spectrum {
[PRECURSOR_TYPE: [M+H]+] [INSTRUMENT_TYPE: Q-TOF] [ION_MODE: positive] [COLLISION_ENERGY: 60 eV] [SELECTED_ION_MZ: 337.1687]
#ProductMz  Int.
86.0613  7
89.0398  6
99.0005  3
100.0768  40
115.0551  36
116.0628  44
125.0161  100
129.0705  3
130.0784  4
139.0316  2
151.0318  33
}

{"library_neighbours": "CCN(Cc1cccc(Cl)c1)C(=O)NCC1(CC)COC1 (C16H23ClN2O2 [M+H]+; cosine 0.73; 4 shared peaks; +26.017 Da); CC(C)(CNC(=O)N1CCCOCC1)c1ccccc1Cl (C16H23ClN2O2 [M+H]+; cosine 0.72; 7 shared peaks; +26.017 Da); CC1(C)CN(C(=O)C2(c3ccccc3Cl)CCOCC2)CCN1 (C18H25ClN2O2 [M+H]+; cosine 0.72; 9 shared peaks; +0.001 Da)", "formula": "C18H25ClN2O2", "fragments": "125.0161 C7H6Cl+, 116.0628 C9H8+, 100.0768 C5H10NO+", "smiles": "CNC(=O)CCCC(=O)N1CCCCCC1c1ccc(Cl)cc1"}
